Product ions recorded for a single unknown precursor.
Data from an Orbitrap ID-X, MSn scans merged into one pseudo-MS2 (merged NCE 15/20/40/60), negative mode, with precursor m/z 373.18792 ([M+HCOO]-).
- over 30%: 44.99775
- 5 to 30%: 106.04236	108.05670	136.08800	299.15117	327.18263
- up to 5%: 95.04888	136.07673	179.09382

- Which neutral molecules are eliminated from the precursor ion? CH2O2 (formic acid from the adduct) to 327.18263
- Best-fit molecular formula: C18H24N4O2
- functional_groups: amide, benzene ring
- Connectivity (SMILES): C1Cc2nc(C)nn2CC1C(=O)NCCc1ccccc1OCC
